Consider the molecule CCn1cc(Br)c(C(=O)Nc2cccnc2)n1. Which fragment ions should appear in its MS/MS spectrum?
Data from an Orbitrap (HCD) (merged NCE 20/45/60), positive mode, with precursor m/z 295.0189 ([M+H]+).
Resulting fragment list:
strong (> 30 %): 295.019 [C11H12BrN4O+]	121.040 [C6H5N2O+]	146.955 [C3H4BrN2+]	174.987 [C5H8BrN2+]. medium (5–30 %): 172.935 [C4H2BrN2O+]	96.044	68.037	200.966 [C6H6BrN2O+]. weak (≤ 5 %): 119.944	95.060 [C5H7N2+].
